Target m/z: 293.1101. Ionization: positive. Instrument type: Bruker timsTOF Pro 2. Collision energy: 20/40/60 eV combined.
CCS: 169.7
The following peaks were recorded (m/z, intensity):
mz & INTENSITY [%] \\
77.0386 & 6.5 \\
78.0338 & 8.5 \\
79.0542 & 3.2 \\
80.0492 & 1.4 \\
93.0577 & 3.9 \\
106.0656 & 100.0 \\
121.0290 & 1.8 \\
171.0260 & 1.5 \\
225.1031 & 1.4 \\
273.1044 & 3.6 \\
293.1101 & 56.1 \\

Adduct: [M+H]+
Formula: C15H14F2N2O2
Groups: amide, benzene ring, pyridine
Smiles: O=C(NCCc1cccnc1)c1ccc(OC(F)F)cc1
Name: 4-(difluoromethoxy)-N-[2-(pyridin-3-yl)ethyl]benzamide
